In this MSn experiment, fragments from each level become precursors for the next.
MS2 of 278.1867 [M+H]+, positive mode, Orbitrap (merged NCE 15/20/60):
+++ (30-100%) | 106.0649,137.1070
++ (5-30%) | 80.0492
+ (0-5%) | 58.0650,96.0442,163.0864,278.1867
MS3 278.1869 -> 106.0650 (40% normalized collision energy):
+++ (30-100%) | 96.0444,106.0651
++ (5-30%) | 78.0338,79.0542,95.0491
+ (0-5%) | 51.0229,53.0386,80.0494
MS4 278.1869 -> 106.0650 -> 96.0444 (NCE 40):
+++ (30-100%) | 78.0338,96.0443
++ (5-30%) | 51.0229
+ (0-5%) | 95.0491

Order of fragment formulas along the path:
C15H24N3O2+ -(C8H16N2O2)-> C7H8N+
Question: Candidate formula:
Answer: C15H23N3O2
Question: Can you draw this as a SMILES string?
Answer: C(=O)(NCC1CCOCC1)N(C)C(C)c1ccccn1
